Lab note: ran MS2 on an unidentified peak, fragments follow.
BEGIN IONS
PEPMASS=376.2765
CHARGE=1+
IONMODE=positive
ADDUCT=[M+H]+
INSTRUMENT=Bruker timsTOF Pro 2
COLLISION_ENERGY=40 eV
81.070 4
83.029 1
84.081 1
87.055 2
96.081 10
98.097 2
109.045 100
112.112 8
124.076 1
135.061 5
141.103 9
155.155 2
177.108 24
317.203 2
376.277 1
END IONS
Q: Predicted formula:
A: C22H34FN3O
Q: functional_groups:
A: amide; secondary amine; tertiary amine; benzene ring; piperidine; aryl fluoride
Q: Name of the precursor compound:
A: N-[cyclopentyl(4-fluorophenyl)methyl]-2-{4-[(propan-2-yl)amino]piperidin-1-yl}acetamide
Q: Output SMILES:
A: C1CCC(C(NC(=O)CN2CCC(NC(C)C)CC2)c2ccc(F)cc2)C1
